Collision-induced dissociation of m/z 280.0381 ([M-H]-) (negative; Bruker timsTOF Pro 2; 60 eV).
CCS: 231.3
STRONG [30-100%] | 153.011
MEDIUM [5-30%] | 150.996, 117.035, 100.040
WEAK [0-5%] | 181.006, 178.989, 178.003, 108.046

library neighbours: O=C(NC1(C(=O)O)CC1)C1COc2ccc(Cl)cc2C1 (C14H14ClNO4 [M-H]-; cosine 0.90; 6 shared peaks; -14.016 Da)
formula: C13H12ClNO4
rdbe: 8
smiles: C1(C(=O)NC2(C(=O)O)CC2)Cc2cc(Cl)ccc2O1
